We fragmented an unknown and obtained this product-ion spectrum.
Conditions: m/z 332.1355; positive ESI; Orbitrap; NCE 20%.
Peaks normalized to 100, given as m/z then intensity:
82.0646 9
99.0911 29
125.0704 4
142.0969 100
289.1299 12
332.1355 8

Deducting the [M+H]+ adduct from the precursor gives 332.1355 - 1.0073 = 331.1282 Da.
Candidates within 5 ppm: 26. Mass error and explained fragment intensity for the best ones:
C15H17N5O4 +0.5 ppm, 100%
C12H18FN5O5 -2.9 ppm, 100%
C10H18ClN9O2 +3.1 ppm, 100%
C13H22N3O5P -4.5 ppm, 100%
Tie-break: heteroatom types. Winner C15H17N5O4 (+0.5 ppm, RDBE 10); runner-up C12H18FN5O5 needs more element kinds.
Explained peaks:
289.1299 C14H17N4O3+, loss of isocyanic acid (CHNO)
142.0969 C6H12N3O+, loss of C9H6N2O3
125.0704 C6H9N2O+, loss of C9H9N3O3
99.0911 C5H11N2+, loss of C10H7N3O4
82.0646 C5H8N+, loss of C10H10N4O4
Substructure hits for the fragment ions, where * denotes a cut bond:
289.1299 *NC1CCN(Cc2nc(-c3ccc4c(c3)OCO4)no2)C1
142.0969 *CN1CCC(NC(N)=O)C1
125.0704 *CN1CCC(NC(*)=O)C1
99.0911 *CN1CCC(N*)C1
It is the C15H17N5O4 compound drawn as NC(=O)NC1CCN(Cc2nc(-c3ccc4c(c3)OCO4)no2)C1.
